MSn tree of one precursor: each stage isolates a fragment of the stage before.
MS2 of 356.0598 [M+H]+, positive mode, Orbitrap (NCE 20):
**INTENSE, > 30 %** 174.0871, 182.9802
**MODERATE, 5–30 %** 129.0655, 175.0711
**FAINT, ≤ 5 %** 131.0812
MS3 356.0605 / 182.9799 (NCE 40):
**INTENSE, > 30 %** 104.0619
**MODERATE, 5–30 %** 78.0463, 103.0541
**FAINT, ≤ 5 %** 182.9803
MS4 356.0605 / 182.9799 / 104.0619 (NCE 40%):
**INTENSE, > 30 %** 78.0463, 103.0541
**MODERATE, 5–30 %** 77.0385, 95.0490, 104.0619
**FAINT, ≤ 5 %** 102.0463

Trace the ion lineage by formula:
C14H19BrN3O3+, minus C6H11N3O3 gives C8H8Br+, minus Br gives C8H8+
- Empirical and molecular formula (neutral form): C14H18BrN3O3
- Give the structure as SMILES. CC(NC(=O)N1CCOC(C(N)=O)C1)c1ccc(Br)cc1
